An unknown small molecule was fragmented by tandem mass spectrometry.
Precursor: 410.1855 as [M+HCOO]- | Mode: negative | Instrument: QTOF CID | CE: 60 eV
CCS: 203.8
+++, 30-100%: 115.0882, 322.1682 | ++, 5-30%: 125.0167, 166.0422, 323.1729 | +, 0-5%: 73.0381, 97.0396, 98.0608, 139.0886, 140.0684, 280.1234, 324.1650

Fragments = 322.1682 C17H25ClN3O-, 166.0422 C9H9ClN-, 125.0167 C7H6Cl-, 115.0882 C5H11N2O-
Formula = C19H28ClN3O2
Name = N-{1-[(4-chlorophenyl)methyl]piperidin-4-yl}-2-acetamido-3-methylbutanamide
Smiles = CC(=O)NC(C(=O)NC1CCN(Cc2ccc(Cl)cc2)CC1)C(C)C
